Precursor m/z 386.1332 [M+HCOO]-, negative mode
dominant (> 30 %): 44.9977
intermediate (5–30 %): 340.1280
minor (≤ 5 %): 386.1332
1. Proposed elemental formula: C16H18F3N3O2
2. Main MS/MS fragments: 340.1280 C16H17F3N3O2-
3. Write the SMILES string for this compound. O=C1CCC(C(=O)N2CCN(c3ccc(C(F)(F)F)cc3)CC2)N1
4. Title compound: 5-{4-[4-(trifluoromethyl)phenyl]piperazine-1-carbonyl}pyrrolidin-2-one
5. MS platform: Orbitrap ID-X
6. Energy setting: NCE 15%
